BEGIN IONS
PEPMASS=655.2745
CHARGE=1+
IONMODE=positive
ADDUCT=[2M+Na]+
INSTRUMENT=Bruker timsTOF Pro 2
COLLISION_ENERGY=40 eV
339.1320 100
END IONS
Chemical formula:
C17H20N2O4
Total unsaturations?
9
